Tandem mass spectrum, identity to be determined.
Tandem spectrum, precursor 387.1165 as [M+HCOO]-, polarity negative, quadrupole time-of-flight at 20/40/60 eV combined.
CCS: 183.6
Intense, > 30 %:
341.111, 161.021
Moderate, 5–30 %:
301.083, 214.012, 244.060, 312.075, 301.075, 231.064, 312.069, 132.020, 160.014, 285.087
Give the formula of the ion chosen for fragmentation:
C17H18F3N2O5-
Provide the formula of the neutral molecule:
C16H17F3N2O3
Anyone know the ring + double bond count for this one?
8
Best-matching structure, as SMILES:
C=CCOc1ccc(C(F)(F)F)cc1C(=O)NC1CCC(=O)NC1
Assigned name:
N-(6-oxopiperidin-3-yl)-2-(prop-2-en-1-yloxy)-5-(trifluoromethyl)benzamide
